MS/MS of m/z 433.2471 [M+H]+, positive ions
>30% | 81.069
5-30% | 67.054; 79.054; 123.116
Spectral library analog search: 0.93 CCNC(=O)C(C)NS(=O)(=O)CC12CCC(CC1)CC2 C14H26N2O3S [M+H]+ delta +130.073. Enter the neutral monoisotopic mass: 432.2400. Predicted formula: C22H32F4N2O2. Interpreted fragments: 123.116 C9H15+, 81.069 C6H9+, 79.054 C6H7+, 67.054 C5H7+. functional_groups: amide. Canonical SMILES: CC(NC(=O)C(F)(F)C(F)(F)C(=O)NC(C)C1CC2CCC1C2)C1CC2CCC1C2. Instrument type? Orbitrap ID-X. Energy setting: 60% (normalized).
